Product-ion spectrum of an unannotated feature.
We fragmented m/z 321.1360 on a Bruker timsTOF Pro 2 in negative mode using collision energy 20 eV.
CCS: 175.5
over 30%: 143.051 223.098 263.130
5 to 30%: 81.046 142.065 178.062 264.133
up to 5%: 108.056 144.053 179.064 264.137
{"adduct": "[M-H]-", "formula": "C18H18N4O2", "smiles": "C(Oc1ccc2ccccc2c1)C(=O)NCc1nncn1C1CC1"}
